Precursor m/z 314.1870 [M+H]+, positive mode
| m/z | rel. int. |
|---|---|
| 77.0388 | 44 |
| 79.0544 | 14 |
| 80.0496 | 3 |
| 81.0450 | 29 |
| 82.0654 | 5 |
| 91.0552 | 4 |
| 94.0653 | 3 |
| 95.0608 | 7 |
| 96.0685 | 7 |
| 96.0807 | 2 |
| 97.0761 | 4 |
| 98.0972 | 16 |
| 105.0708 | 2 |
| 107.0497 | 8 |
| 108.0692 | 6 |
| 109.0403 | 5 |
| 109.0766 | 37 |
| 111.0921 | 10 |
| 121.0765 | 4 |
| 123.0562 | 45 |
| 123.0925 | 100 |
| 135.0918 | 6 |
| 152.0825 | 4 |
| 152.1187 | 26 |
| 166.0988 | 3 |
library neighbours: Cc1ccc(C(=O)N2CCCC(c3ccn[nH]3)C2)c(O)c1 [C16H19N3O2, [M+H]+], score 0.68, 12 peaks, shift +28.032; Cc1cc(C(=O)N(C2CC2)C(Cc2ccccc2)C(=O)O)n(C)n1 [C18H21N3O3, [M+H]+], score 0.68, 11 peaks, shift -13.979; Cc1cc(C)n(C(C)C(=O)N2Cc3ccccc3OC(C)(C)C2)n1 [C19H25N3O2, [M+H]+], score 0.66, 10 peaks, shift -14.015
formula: C18H23N3O2
precursor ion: C18H24N3O2+
groups: amide; benzene ring; piperidine; pyrazole
smiles: Cc1cc(C(=O)N2CCC(COc3ccccc3)CC2)n(C)n1
name: 1-(1,3-dimethyl-1H-pyrazole-5-carbonyl)-4-(phenoxymethyl)piperidine
instrument: Bruker timsTOF Pro 2
collision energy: 60 eV
ccs: 185.2
